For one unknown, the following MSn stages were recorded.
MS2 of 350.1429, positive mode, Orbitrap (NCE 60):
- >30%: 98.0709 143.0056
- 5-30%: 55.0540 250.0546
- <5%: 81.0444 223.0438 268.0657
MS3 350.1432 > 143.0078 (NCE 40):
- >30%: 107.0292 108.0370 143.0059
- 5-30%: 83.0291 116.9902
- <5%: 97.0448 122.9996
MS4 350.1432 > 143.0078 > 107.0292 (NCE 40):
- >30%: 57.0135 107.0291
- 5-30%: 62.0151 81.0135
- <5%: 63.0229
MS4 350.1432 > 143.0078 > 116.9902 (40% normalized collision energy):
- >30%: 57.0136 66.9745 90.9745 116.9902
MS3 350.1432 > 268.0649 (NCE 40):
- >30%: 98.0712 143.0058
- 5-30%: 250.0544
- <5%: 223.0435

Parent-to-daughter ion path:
C18H22ClFN3O+ -(C6H10)-> C12H12ClFN3O+
ADDUCT: [M+H]+
FORMULA: C18H21ClFN3O
SMILES: Cc1cc(NC(=O)Cc2ccc(F)c(Cl)c2)n(C2CCCCC2)n1
